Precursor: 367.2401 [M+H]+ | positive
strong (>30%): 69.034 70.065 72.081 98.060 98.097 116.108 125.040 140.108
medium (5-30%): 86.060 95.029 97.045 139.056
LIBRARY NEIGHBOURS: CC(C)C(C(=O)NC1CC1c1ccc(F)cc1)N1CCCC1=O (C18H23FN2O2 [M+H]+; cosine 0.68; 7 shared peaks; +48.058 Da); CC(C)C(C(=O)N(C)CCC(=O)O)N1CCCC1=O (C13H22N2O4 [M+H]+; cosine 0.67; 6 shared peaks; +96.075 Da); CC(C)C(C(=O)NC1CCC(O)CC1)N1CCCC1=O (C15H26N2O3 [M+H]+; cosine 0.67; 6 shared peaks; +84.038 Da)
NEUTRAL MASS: 366.2319
CANDIDATE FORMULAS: C17H32F2N2O4 (-0.5 ppm), C20H31FN2O3 (+2.6 ppm), C15H34N4O4S (+7.5 ppm), C18H39O3PS (-8.0 ppm), C17H33ClF2N4 (-9.2 ppm); 32 CHNOPSFCl formulas within 10 ppm
FORMULA: C20H31FN2O3
NAME: N-[2-(2,6-dimethylmorpholin-4-yl)-2-methylpropyl]-4-(2-fluorophenoxy)butanamide
SMILES: c1(F)ccccc1OCCCC(=O)NCC(C)(C)N1CC(C)OC(C)C1
INSTRUMENT: Bruker timsTOF Pro 2
COLLISION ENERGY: 60 eV
CCS: 188.4
